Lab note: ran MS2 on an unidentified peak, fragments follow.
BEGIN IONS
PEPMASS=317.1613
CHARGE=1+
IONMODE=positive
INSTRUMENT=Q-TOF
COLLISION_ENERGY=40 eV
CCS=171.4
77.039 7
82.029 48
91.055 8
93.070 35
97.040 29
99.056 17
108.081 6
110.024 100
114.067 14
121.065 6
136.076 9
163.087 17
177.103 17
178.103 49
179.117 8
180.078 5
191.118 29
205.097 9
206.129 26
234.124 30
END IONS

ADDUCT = [M+H]+
PRECURSOR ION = C16H21N4O3+
FRAGMENTS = 234.124 C12H16N3O2+; 191.118 C11H15N2O+; 110.024 C5H4NO2+; 93.070 C7H9+; 82.029 C4H4NO+
FORMULA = C16H20N4O3
SMILES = CCc1nnc(C23CCCC2CN(C(=O)c2ocnc2C)C3)o1
